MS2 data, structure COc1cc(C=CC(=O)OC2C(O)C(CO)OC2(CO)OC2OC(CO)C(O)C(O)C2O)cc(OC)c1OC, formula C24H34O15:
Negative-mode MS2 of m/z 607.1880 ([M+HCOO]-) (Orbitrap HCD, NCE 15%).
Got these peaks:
87.008:20[C3H3O3-] 89.024:23[C3H5O3-] 113.024:32[C5H5O3-] 143.034:26[C6H7O4-] 161.045:39[C6H9O5-] 179.055:67[C6H11O6-] 237.076:964[C12H13O5-] 323.097:999[C12H19O10-] 561.182:592[C24H33O15-] 607.188:50
